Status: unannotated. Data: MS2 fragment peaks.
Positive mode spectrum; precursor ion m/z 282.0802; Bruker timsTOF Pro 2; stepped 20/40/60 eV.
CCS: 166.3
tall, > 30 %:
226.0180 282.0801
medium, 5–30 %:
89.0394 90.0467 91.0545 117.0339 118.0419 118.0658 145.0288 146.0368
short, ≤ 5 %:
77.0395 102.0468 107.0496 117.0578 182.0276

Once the [M+H]+ adduct is accounted for, M = 282.0802 - 1.0073 = 281.0729 Da.
formula_candidates=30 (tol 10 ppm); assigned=C13H15NO4S; error=+2.6 ppm; rdbe=7
Annotated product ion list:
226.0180 C9H8NO4S+, loss of butene (C4H8)
146.0368 C9H6O2+, loss of C4H10NO2S
145.0288 C9H5O2+, loss of C4H11NO2S
118.0419 C8H6O+, loss of C5H10NO3S
117.0339 C8H5O+, loss of C5H11NO3S
102.0468 C8H6+, loss of C5H10NO4S
Likely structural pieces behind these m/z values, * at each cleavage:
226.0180 *NS(=O)(=O)c1ccc2oc(=O)ccc2c1
146.0368 *c1ccc2oc(=O)ccc2c1
145.0288 *c1ccc2oc(=O)ccc2c1
The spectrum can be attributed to N-tert-butyl-2-oxo-2H-chromene-6-sulfonamide, C13H15NO4S, CC(C)(C)NS(=O)(=O)c1ccc2oc(=O)ccc2c1.
